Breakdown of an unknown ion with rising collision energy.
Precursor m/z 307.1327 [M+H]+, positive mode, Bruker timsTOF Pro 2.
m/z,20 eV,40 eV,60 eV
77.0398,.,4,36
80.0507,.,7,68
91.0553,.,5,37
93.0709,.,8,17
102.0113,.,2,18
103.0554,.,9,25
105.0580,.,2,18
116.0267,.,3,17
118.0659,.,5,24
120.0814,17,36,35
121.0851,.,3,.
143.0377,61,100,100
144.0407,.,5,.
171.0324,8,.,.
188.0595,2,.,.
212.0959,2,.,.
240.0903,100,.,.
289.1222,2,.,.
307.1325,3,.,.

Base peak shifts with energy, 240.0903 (C11H15ClN3O+) first, then 143.0377 (C6H8ClN2+) at the top of the ramp.
Fragment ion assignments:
240.0903 C11H15ClN3O+, 143.0377 C6H8ClN2+, 120.0814 C8H10N+, 118.0659 C8H8N+, 105.0580 C7H7N+, 103.0554 C8H7+, 93.0709 C7H9+, 91.0553 C7H7+
Elemental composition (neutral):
C15H19ClN4O
Q: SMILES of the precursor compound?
n1c(C)c(Cl)c(C)n1CC(=O)N1CCCC1c1ccc[nH]1
